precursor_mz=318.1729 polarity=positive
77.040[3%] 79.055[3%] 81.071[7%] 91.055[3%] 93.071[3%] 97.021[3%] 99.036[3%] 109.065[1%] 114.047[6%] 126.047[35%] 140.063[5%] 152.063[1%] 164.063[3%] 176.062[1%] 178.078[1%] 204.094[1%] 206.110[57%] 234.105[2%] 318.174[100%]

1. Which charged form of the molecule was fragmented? [M+H]+
2. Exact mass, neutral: 317.1652
3. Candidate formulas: C16H20FN5O (+1.4 ppm), C13H21F2N5O2 (-2.2 ppm), C11H23N7O2S (+7.0 ppm); 25 CHNOPSFCl formulas within 10 ppm
4. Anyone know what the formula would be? C16H20FN5O
5. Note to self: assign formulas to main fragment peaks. 206.110 C11H13FN3+, 126.047 C5H5FN3+, 81.071 C6H9+
6. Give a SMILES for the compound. CC(C)c1noc(C23CCCC2CN(c2ncc(F)cn2)C3)n1
7. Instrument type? Bruker timsTOF Pro 2
8. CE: 20/40/60 eV combined
9. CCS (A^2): 171.4
